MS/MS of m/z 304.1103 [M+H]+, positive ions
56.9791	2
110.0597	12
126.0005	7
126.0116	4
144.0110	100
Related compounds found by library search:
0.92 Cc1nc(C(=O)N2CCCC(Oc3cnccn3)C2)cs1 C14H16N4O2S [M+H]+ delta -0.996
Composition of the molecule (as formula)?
C15H17N3O2S
Assigned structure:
Cc1ccc(OC2CCN(C(=O)c3csc(C)n3)C2)nc1
Which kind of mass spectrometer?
Orbitrap ID-X
CE:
NCE 60
